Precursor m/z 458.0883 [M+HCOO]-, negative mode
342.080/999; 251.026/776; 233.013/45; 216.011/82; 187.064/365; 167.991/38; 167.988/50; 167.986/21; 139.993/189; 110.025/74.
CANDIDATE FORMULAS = C19H18F3NO4S (-1.9 ppm), C17H24Cl2F2NO2P (+2.7 ppm), C10H24FN3O9S2 (-9.0 ppm), C25H13F2NO3 (+9.1 ppm); 218 CHNOPSFCl formulas within 10 ppm
FORMULA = C19H18F3NO4S
FRAGMENTS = 342.080 C18H16NO4S-; 251.026 C11H9NO4S-; 167.988 C7H4O3S-; 139.993 C6H4O2S-; 110.025 C5H4NO2-
SMILES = O=C(c1cccc(S(=O)(=O)Cc2ccccc2)c1)N1CCC(O)(C(F)(F)F)C1
INSTRUMENT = Bruker timsTOF Pro 2
COLLISION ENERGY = 40 eV
CCS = 190.9
